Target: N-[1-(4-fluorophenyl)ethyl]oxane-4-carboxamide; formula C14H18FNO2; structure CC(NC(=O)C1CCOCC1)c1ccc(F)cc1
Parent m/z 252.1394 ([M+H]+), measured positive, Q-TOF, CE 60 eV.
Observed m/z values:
mass/charge = 77.040; 95.030; 97.045; 101.039; 102.047; 103.055; 121.046; 123.062
rel. int. = 662; 74; 75; 56; 70; 1000; 66; 140
